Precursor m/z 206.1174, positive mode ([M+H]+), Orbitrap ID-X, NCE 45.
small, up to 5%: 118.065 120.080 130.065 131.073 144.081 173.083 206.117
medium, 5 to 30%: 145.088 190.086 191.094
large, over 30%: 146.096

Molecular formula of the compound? C12H15NO2. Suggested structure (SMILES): CN(C)c1ccc(C2(C(=O)O)CC2)cc1.
